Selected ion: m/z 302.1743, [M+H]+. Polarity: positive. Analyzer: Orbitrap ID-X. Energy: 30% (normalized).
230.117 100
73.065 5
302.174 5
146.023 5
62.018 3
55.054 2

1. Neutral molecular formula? C13H24ClN5O
2. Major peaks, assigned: 230.117 C9H17ClN5+; 146.023 C3H5ClN5+; 73.065 C4H9O+
3. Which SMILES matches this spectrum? CCCCCCNc1nc(Cl)nc(NC(C)(C)CO)n1
